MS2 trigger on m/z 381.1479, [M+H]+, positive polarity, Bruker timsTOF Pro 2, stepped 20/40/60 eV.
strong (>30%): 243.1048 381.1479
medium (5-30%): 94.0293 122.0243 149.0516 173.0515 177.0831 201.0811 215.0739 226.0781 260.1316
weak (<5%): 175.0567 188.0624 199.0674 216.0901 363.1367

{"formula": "C19H17FN6O2", "rdbe": "14", "smiles": "n1c(CCCNC(=O)c2ncccc2O)c(C#N)c(N)n1-c1ccc(F)cc1"}
